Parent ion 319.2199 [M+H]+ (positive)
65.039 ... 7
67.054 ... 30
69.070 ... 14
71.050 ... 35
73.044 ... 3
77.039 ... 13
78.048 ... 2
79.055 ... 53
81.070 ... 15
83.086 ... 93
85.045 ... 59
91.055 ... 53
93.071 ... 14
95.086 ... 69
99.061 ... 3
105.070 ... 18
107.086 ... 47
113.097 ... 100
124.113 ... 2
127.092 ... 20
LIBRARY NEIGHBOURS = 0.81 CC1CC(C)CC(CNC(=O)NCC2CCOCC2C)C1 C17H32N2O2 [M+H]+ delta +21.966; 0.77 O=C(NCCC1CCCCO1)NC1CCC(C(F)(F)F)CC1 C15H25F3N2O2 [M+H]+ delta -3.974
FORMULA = C16H28F2N2O2
SMILES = CC1COCCC1CNC(=O)NC(C)C1CCC(F)(F)CC1
NAME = 1-[1-(4,4-difluorocyclohexyl)ethyl]-3-[(3-methyloxan-4-yl)methyl]urea
INSTRUMENT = Bruker timsTOF Pro 2
COLLISION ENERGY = 60 eV
CCS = 177.4
